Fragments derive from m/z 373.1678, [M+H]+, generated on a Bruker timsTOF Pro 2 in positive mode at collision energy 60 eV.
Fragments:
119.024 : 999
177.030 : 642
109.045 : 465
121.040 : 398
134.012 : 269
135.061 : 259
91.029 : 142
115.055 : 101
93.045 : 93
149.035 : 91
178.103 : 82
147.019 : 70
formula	C19H21FN4O3
name	5-({2-[(3-fluorophenyl)methyl]pyrrolidine-1-carbonyl}amino)-2-methoxypyridine-3-carboxamide
smiles	COc1ncc(NC(=O)N2CCCC2Cc2cccc(F)c2)cc1C(N)=O
